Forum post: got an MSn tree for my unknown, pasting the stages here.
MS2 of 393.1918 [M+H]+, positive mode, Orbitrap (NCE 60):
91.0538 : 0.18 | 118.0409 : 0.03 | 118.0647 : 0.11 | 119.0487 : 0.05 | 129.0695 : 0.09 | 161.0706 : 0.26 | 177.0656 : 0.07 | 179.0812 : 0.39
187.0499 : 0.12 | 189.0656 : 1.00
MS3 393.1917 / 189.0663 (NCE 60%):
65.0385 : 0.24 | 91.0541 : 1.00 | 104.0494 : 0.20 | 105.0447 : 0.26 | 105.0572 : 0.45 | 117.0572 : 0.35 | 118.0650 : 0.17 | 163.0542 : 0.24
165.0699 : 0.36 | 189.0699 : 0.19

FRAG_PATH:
C22H25N4O3+, minus C12H16N2O gives C10H9N2O2+
Which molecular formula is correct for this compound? C22H24N4O3. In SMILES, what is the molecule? CN(Cc1ccc(C(=O)NC2CC2)cc1)C(=O)c1cccc(N2CCNC2=O)c1.
